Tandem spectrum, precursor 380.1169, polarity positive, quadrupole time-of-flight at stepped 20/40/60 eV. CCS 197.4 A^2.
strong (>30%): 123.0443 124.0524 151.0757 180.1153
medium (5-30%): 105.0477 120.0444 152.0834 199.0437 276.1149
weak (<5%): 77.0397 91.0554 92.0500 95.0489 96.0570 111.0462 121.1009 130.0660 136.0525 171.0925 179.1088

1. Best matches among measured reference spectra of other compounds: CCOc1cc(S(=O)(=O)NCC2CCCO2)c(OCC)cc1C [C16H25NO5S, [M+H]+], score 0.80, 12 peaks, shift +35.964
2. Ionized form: [M+H]+
3. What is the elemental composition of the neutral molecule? C18H21NO6S
4. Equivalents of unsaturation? 9
5. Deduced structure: CCOc1cc(S(=O)(=O)Nc2cccc(C(=O)O)c2)c(OCC)cc1C
